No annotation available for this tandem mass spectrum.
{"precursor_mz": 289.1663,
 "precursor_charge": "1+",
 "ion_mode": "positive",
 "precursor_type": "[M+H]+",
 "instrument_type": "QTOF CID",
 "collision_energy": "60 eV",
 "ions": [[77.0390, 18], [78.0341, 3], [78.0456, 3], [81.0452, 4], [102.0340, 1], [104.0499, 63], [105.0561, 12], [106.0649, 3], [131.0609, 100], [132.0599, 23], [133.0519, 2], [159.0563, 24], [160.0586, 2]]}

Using [M+H]+, the arithmetic 289.1663 - 1.0073 gives 288.1590 Da for M.
Candidates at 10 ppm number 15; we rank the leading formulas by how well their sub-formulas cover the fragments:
C15H20N4O2 +1.4 ppm, 85%
C8H17FN10O +6.7 ppm, 46%
C8H20N10S -1.0 ppm, 44%
Taking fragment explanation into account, C15H20N4O2 ranks highest (+1.4 ppm; RDBE 8).
Working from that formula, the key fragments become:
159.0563 C9H7N2O+, loss of C6H14N2O
131.0609 C8H7N2+, loss of C7H14N2O2
104.0499 C7H6N+, loss of C8H15N3O2
77.0390 C6H5+, loss of C9H16N4O2
Structural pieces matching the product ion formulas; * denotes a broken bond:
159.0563 *C(=O)c1ccc2cncn2c1C
131.0609 *c1ccc2cncn2c1C
Match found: C15H20N4O2 / Cc1c(C(=O)NC(C(N)=O)C(C)(C)C)ccc2cncn12
